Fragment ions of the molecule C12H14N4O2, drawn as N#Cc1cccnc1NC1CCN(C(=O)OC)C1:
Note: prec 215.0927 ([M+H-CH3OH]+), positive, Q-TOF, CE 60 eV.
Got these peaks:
strong (>30%): 76.0182 [C5H2N+] 103.0294 [C6H3N2+] 144.0561 [C8H6N3+]
medium (5-30%): 78.0346 [C5H4N+] 90.0349 [C6H4N+] 105.0455 [C6H5N2+] 131.0610 [C8H7N2+] 141.0475 158.0715 [C9H8N3+]
weak (<5%): 75.0110 [C5HN+] 104.0502 [C7H6N+] 117.0583 [C8H7N+] 118.0530 [C7H6N2+] 119.0614 [C7H7N2+] 120.0572 [C6H6N3+] 156.0575 [C9H6N3+]
